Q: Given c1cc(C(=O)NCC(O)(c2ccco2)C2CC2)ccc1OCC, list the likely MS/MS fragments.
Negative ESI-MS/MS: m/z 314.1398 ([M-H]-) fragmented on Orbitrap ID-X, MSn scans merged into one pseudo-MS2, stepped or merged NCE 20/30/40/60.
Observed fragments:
246.113(1.000)
92.027(0.584)
120.022(0.439)
217.074(0.204)
93.034(0.145)
124.040(0.133)
148.040(0.075)
41.998(0.059)
108.021(0.035)
173.084(0.027)
81.035(0.026)
164.072(0.024)
118.030(0.024)
96.046(0.024)
